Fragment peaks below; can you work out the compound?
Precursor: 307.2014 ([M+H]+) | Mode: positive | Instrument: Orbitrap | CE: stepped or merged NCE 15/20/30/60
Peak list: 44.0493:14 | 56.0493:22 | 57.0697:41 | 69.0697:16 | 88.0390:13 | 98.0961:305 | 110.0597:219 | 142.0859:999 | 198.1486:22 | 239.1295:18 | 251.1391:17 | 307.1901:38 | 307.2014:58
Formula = C17H26N2O3
Groups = carbamate; pyridine; piperidine
Smiles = Cc1cnccc1OCC1CCN(C(=O)OC(C)(C)C)CC1
